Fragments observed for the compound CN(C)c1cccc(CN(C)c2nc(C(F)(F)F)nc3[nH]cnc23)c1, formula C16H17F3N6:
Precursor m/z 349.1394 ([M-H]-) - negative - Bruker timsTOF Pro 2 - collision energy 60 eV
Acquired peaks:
Short, 0-5%: m/z 319.0905 [C14H10F3N6-], 333.1079 [C15H12F3N6-]
Medium, 5-30%: m/z 90.0097, 186.0164
Tall, 30-100%: m/z 117.0208 [C5HN4-], 187.0237 [C6H2F3N4-], 214.0347 [C7H3F3N5-]
Ion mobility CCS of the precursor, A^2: 178.0
